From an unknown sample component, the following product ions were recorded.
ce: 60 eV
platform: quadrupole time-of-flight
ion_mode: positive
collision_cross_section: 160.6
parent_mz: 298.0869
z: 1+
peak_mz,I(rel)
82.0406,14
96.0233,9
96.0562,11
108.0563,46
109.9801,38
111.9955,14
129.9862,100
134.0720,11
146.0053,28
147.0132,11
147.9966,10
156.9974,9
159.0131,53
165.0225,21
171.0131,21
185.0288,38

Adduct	[M+H]+
Formula	C12H13ClFN5O
Smiles	Fc1cc(Cl)cnc1NCC1CCC(c2ncn[nH]2)O1
